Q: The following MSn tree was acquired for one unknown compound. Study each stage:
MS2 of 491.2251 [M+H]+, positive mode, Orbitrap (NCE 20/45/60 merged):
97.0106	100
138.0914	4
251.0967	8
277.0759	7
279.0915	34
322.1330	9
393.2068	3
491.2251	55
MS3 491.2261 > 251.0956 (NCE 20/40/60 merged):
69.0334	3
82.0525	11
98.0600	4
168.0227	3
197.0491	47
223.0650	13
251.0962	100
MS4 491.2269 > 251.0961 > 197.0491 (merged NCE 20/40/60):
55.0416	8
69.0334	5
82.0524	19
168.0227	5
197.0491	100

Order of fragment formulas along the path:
C23H35N6O2S2+ -(C12H20N2OS)-> C11H15N4OS+ -(C4H6)-> C7H9N4OS+
1. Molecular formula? C23H34N6O2S2
2. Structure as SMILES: c1ccc(CN(CCCC)CCNC(=O)C2CCCN(c3nnc(N4CCCC4=O)s3)C2)s1
